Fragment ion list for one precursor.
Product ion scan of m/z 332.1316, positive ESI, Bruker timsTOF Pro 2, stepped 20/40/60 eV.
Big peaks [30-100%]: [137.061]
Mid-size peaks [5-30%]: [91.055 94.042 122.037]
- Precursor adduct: [M+H]+
- Which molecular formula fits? C18H21NO3S
- Predicted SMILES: COc1cc(CNC(=O)C(C)SCc2ccccc2)ccc1O
